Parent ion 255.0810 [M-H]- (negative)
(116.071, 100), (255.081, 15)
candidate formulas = C11H16N2O3S (+0.4 ppm), C11H13F5O (-1.5 ppm), C9H18FO5P (+2.7 ppm), C12H9FN6 (+3.9 ppm); 13 CHNOPSFCl formulas within 5 ppm
formula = C11H16N2O3S
fragments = 116.071 C5H10NO2-
smiles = CCC(C(=O)O)N(C)C(=O)Cc1csc(C)n1
instrument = Orbitrap ID-X
collision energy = NCE 15
